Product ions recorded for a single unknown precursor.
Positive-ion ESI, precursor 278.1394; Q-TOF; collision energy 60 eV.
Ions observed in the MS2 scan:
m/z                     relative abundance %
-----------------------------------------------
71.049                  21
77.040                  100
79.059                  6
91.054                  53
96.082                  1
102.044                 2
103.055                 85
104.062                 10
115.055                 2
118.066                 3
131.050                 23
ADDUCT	[M+H]+
NEUTRAL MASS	277.1314
PRECURSOR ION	C15H20NO4+
DIAGNOSTIC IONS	91.054 = benzyl/tropylium; 77.040 = phenyl
FORMULA	C15H19NO4
RDBE	7
GROUPS	ester, amide, methoxy, benzene ring
SMILES	C1CCC(C(=O)NCCc2ccc(C(=O)OC)cc2)O1
